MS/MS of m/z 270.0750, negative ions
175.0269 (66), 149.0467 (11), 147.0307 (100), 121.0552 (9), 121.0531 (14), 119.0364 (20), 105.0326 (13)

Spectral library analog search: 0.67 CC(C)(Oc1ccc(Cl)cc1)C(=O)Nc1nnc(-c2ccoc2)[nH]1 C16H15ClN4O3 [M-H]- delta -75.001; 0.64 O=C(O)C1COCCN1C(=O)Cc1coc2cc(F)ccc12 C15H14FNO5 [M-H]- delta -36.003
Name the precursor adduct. [M-H]-
Give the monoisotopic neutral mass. 271.0818
Which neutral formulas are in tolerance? C6H12F3N7S (-1.6 ppm), C11H9N7O2 (+1.9 ppm), C11H17N3OS2 (+3.6 ppm); 30 CHNOPSFCl formulas within 10 ppm
Elemental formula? C11H9N7O2
RDBE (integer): 11
Resolved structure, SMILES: Nc1nccnc1C(=O)Nc1nnc(-c2ccco2)[nH]1
MS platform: Bruker timsTOF Pro 2
CE: 60 eV
Collision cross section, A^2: 159.9
